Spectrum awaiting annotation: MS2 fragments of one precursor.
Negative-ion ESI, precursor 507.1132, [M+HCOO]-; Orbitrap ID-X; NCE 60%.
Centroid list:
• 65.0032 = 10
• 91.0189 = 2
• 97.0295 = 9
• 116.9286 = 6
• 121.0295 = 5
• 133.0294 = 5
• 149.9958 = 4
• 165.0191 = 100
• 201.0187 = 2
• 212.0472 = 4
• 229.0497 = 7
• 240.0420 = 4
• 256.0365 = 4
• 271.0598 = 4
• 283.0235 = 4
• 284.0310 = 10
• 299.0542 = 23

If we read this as [M+HCOO]-, the neutral should be 507.1132 - 44.9982 = 462.1150 Da.
The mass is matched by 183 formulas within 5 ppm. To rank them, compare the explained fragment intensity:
C18H22Cl2F2N6O2 +0.1 ppm, 97%
C19H14N10O5 +0.3 ppm, 97%
C23H23FO7S +0.3 ppm, 97%
C22H22O11 -2.6 ppm, 97%
Parsimony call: C22H22O11 (-2.6 ppm, RDBE 12) beats C19H14N10O5, which covers the fragments equally but needs more heteroatom kinds.
Explained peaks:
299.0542 C16H11O6-, loss of C7H12O7
284.0310 C15H8O6-, loss of C8H15O7
165.0191 C8H5O4-, loss of C15H18O9
133.0294 C8H5O2-, loss of C15H18O11
121.0295 C7H5O2-, loss of C16H18O11
97.0295 C5H5O2-, loss of C18H18O11
65.0032 C4HO-, loss of C19H22O12
Hence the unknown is COc1cc(O)c2c(=O)c(-c3ccc(O)cc3OC3OC(CO)C(O)C(O)C3O)coc2c1, corresponding to C22H22O11.
The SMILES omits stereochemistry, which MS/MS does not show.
